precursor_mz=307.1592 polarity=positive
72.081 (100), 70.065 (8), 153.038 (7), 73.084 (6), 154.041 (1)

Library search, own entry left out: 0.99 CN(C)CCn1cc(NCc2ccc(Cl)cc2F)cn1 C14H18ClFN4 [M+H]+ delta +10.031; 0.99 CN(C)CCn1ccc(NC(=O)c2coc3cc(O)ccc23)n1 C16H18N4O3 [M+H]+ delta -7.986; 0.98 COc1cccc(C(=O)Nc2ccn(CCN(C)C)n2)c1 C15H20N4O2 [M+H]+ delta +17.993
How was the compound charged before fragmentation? [M+H]+
Determine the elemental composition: C15H22N4OS
Fragment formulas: 153.038 C8H9OS+, 72.081 C4H10N+, 70.065 C4H8N+
Assigned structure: CCc1sc(C(=O)Nc2cnn(CCN(C)C)c2)cc1C
Structure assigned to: N-{1-[2-(dimethylamino)ethyl]-1H-pyrazol-4-yl}-5-ethyl-4-methylthiophene-2-carboxamide
Which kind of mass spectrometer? Bruker timsTOF Pro 2
Collision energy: 40 eV
CCS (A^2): 185.6
